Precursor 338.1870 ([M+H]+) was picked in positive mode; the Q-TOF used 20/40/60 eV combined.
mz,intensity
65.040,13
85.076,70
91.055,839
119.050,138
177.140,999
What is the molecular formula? C20H23N3O2
SMILES: O=C(NC1COc2ccccc21)N1CCN(Cc2ccccc2)CC1
